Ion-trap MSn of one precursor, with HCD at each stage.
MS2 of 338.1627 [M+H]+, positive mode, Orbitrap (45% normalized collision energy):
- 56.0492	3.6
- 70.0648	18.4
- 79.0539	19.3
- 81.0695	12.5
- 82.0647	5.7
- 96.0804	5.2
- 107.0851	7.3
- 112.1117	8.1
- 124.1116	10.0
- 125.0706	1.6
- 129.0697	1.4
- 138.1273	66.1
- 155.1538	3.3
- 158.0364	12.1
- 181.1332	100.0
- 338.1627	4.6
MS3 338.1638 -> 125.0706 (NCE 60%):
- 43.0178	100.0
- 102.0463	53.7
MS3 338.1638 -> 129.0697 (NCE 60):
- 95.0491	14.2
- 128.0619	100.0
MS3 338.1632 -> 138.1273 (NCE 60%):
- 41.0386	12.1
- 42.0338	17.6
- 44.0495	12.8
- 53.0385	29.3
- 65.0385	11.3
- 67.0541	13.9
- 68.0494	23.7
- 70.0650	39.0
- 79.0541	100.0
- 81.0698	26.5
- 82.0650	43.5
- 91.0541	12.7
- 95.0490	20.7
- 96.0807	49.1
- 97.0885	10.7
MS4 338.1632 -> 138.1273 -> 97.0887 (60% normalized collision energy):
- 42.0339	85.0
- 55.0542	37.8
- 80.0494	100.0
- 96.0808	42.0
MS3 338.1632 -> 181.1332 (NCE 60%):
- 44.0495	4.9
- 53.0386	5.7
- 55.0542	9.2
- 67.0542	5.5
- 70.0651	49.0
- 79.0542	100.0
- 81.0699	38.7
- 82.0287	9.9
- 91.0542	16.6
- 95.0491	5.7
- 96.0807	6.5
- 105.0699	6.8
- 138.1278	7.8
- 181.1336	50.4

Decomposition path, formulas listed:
C17H25ClN3O2+ -(C8H9ClN2O2)-> C9H16N+ -(C3H5)-> C6H11N+
C17H25ClN3O2+ -(C7H8ClNO)-> C10H17N2O+
- Proposed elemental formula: C17H24ClN3O2
- Molecular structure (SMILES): Clc1ccc(OC)c(NC(=O)NC2CC3CCCC(C2)N3C)c1
